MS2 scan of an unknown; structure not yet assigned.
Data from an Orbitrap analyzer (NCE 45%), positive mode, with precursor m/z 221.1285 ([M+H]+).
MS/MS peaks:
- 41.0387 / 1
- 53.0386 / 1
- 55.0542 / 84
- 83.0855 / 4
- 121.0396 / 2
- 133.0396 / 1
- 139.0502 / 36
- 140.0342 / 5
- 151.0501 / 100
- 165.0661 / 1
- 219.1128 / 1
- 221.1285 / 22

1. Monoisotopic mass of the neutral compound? 220.1212
2. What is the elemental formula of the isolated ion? C12H17N2O2+
3. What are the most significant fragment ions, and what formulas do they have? 151.0501 C7H7N2O2+, 139.0502 C6H7N2O2+, 55.0542 C4H7+
4. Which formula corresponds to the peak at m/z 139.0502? C6H7N2O2+
5. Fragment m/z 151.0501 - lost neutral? C5H10
6. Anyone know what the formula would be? C12H16N2O2
7. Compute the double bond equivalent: 6
8. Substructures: carboxylic acid; aniline nitrogen; pyridine; piperidine
9. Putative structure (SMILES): CC1CCCCN1c1cc(C(=O)O)ccn1
